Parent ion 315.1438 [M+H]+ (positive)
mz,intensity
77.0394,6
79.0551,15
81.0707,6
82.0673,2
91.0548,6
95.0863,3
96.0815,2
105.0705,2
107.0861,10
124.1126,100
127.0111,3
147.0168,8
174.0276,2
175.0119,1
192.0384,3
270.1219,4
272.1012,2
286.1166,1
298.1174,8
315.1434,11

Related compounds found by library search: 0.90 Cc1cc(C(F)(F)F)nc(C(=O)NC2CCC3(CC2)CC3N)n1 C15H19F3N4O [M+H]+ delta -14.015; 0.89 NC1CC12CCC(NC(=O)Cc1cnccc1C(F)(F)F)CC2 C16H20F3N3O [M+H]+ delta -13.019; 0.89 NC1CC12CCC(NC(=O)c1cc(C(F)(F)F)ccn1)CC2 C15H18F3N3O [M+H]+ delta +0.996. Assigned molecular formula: C14H17F3N4O. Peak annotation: 298.1174 C14H15F3N3O+; 270.1219 C13H15F3N3+; 147.0168 C5H2F3N2+; 124.1126 C8H14N+; 81.0707 C6H9+. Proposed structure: NC1CC12CCC(NC(=O)c1cc(C(F)(F)F)ncn1)CC2. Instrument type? Bruker timsTOF Pro 2. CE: 20/40/60 eV combined. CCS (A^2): 174.4.
